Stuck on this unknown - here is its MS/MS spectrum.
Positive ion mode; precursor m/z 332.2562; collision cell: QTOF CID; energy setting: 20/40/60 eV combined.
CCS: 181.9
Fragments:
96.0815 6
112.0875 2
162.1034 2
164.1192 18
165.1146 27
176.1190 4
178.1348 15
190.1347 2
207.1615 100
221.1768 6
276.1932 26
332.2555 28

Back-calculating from [M+H]+, 332.2562 - 1.0073 yields a neutral mass of 331.2489 Da.
Accurate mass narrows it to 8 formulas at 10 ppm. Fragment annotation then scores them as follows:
C17H29N7 +1.4 ppm, 88%
C16H34ClN5 -4.1 ppm, 4%
C16H33N3O4 +5.5 ppm, 17%
With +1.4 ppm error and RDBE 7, C17H29N7 fits the fragments better than the alternatives.
Assigned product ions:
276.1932 C13H22N7+, loss of butene (C4H8)
207.1615 C11H19N4+, loss of C6H11N3
178.1348 C10H16N3+, loss of C7H14N4
165.1146 C8H13N4+, loss of C9H17N3
164.1192 C9H14N3+, loss of C8H16N4
Candidate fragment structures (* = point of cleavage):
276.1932 *n1ncnc1CN1CCCCC1c1n[nH]c(C(C)C)n1
207.1615 *CN1CCCCC1c1n[nH]c(C(C)C)n1
178.1348 *CCCCC(*)c1n[nH]c(C(C)C)n1
164.1192 *CCCC(*)c1n[nH]c(C(C)C)n1
This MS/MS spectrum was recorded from C(C)(C)(C)n1ncnc1CN1CCCCC1c1n[nH]c(C(C)C)n1, which has the formula C17H29N7.
